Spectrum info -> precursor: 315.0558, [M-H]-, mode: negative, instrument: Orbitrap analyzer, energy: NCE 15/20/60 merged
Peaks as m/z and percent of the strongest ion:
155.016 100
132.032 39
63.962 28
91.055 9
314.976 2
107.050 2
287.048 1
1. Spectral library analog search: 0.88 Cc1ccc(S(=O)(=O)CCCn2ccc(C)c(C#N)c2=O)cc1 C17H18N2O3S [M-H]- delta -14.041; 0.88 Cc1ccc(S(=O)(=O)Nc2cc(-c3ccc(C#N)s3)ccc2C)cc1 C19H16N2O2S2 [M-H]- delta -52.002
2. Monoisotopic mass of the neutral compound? 316.0630
3. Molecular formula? C14H12N4O3S
4. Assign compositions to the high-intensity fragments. 63.962 O2S-
5. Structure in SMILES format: O=S(=O)(Nn1nnc2ccccc2c1=O)c1ccc(C)cc1
6. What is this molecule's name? 4-methyl-N-(4-oxo-1,2,3-benzotriazin-3(4H)-yl)benzenesulfonamide
